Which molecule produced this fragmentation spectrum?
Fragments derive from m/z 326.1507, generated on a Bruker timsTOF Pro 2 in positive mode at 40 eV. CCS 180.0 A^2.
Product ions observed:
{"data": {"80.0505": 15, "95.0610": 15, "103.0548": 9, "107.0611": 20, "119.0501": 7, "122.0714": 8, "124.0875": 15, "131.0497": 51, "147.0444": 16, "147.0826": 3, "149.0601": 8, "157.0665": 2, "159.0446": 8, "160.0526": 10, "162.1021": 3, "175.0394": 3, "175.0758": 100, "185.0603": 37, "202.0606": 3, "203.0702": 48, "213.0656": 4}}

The [M+H]+ assignment implies a neutral mass of 326.1507 - 1.0073 = 325.1434 Da.
For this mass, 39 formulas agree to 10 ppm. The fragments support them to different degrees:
C18H19N3O3 +2.4 ppm, 100%
C13H20ClN7O +5.0 ppm, 100%
C12H20N7O2P +5.6 ppm, 100%
Parsimony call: C18H19N3O3 (+2.4 ppm, RDBE 11) beats C13H20ClN7O, which covers the fragments equally but needs more heteroatom kinds.
Candidate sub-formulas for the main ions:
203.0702 C12H11O3+, loss of C6H9N3
185.0603 C12H9O2+, loss of C6H11N3O
175.0758 C11H11O2+, loss of C7H9N3O
131.0497 C9H7O+, loss of C9H13N3O2
107.0611 C6H7N2+, loss of C12H13NO3
Cleavage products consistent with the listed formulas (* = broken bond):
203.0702 *C(=O)C1CC1c1ccc2c(c1)OCCO2
175.0758 *C1CC1c1ccc2c(c1)OCCO2
107.0611 *CCc1[nH]ncc1C*
So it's O=C(C1CC1c1ccc2c(c1)OCCO2)N1CCc2[nH]ncc2C1, which fits C18H19N3O3.
Alternative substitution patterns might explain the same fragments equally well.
